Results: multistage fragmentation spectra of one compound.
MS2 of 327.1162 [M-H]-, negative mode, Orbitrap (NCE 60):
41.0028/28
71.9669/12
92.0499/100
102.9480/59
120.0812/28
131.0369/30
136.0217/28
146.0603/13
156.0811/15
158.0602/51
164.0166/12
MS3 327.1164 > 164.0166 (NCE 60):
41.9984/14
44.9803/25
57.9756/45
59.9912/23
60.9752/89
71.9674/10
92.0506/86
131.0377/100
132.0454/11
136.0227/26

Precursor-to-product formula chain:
C18H19N2O2S- -(C10H13NO)-> C8H6NOS-
What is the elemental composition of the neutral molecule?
C18H20N2O2S
Give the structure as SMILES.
Cc1ccc(NC(=O)CSCC(=O)Nc2ccccc2)c(C)c1
